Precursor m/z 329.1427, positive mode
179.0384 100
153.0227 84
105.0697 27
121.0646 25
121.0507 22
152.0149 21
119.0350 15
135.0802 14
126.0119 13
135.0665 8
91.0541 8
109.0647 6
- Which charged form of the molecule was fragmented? [M+H]+
- Formula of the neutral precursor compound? C17H20N4OS
- Functional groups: thioether; benzene ring; imidazole; pyrimidine
- Any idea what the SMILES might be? Cc1ccc(C(C)C)c(OCCSc2ncnc3nc[nH]c23)c1
- MS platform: Orbitrap ID-X
- Collision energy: NCE 60%
